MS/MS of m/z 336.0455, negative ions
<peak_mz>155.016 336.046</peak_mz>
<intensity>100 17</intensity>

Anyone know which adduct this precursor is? [M-H]-
Q: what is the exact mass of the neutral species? 337.0539
Which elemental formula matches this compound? C16H16ClNO3S
Report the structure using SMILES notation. Cc1ccc(S(=O)(=O)CCC(=O)Nc2ccc(Cl)cc2)cc1
MS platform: Orbitrap ID-X
CE: 20% (normalized)
